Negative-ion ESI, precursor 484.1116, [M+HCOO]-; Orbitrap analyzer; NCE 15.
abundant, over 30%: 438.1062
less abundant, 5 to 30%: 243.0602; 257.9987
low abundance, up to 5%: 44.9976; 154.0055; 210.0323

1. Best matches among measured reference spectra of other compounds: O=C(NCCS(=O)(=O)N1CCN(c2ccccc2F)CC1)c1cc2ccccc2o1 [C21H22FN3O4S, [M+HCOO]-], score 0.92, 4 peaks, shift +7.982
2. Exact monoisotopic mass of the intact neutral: 439.1133
3. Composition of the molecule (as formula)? C20H23ClFN3O3S
4. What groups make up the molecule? amide, aniline nitrogen, sulfonamide, benzene ring, piperazine, aryl fluoride, aryl chloride
5. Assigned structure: O=C(NCCCS(=O)(=O)N1CCN(c2ccc(F)cc2)CC1)c1ccc(Cl)cc1
